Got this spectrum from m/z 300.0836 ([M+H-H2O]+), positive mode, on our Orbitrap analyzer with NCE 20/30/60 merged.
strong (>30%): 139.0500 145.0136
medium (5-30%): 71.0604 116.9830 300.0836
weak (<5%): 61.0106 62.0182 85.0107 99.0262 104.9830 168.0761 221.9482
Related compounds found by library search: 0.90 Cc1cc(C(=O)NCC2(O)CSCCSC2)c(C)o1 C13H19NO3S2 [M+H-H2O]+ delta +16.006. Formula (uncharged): C12H19N3O3S2. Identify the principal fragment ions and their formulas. 145.0136 C6H9S2+, 139.0500 C6H7N2O2+, 71.0604 C3H7N2+. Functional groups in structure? amide, alcohol, methoxy, thioether, pyrazole. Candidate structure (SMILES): COc1nn(C)cc1C(=O)NCC1(O)CSCCSC1.
